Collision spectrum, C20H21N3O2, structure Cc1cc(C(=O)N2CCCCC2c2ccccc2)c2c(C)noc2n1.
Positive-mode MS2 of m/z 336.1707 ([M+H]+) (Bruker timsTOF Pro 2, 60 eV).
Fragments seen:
115.054|104 C9H7+
135.056|1000 C7H7N2O+
158.099|87
179.081|350
CCS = 185.6
